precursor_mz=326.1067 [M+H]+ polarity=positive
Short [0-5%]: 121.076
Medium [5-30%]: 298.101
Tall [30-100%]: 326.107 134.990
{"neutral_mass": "325.0997", "candidate_formulas": "C12H20FNO6S (-0.3 ppm), C16H15N5OS (-0.9 ppm), C16H21ClNO2P (-1.3 ppm), C17H21Cl2NO (-1.8 ppm); 28 CHNOPSFCl formulas within 5 ppm", "formula": "C16H15N5OS", "precursor_ion": "C16H16N5OS+", "rdbe": "12", "smiles": "O=C(c1ccc2snnc2c1)N1CCN(c2ccccn2)CC1", "instrument": "Orbitrap ID-X", "collision_energy": "NCE 20%"}
